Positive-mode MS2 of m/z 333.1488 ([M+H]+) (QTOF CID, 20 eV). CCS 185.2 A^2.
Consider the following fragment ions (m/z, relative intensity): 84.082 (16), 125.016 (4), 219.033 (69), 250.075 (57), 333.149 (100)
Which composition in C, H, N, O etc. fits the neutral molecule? C17H21ClN4O
Top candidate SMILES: CN(C(=O)c1cnn(Cc2ccccc2Cl)c1)C1CCNCC1
